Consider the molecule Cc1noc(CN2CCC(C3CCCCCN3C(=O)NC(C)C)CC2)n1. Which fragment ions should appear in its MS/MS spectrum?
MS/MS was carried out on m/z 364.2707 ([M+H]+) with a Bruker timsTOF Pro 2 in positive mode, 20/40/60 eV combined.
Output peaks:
# abundant [over 30%]
280.2382 [C16H30N3O+] 364.2712 [C19H34N5O2+] 195.1860 [C12H23N2+] 164.1438 [C11H18N+] 221.1648 [C13H21N2O+]
# less abundant [5 to 30%]
305.1970 [C16H25N4O2+] 152.1435 [C10H18N+] 96.0810 [C6H10N+] 237.1962 [C14H25N2O+] 223.1796 [C13H23N2O+] 279.2181 [C15H27N4O+] 70.0653 [C4H8N+]
Ion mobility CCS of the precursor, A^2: 189.4
